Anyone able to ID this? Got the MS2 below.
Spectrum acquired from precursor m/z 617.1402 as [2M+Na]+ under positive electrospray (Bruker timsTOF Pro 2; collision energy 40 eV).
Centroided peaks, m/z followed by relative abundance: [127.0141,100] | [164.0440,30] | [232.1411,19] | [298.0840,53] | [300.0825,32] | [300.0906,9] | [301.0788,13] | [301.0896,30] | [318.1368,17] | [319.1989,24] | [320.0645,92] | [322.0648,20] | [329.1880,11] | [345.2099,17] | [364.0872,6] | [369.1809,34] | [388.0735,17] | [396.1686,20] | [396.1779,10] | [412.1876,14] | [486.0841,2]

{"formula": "C14H16ClNO4", "groups": "carboxylic acid, amide, benzene ring, pyrrolidine, aryl chloride", "name": "1-{2-[(2-chlorophenyl)methoxy]acetyl}pyrrolidine-2-carboxylic acid", "smiles": "c1cccc(Cl)c1COCC(=O)N1CCCC1C(=O)O"}
